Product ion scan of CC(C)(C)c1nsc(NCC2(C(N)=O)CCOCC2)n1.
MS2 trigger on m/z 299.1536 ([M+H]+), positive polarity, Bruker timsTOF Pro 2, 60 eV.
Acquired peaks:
TALL (above 30% of base peak) at m/z 84.0808 [C5H10N+], 87.0011 [C2H3N2S+], 116.0533, 170.0751 [C7H12N3S+].
MEDIUM (5-30%) at m/z 67.0417 [C4H5N+], 67.0547 [C5H7+], 69.0700 [C5H9+], 77.0387 [C6H5+], 79.0543 [C6H7+], 80.0496 [C5H6N+], 82.0651 [C5H8N+], 89.0421, 94.0648 [C6H8N+], 97.0653 [C6H9O+], 99.0268, 184.0537.
CCS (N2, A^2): 170.1
